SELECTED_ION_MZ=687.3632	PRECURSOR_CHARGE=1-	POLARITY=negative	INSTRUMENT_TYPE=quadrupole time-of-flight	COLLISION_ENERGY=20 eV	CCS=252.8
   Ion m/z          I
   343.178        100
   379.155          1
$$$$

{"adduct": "[2M-H]-", "formula": "C18H24N4O3", "fragments": "343.178 C18H23N4O3-"}
